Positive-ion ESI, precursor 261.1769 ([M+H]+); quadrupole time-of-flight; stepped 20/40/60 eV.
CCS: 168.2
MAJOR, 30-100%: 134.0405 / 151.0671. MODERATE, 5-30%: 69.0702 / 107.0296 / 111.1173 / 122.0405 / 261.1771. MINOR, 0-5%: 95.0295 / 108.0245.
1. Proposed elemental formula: C16H21FN2
2. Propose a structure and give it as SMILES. N#Cc1ccc(F)c(CNC2CCCCCCC2)c1
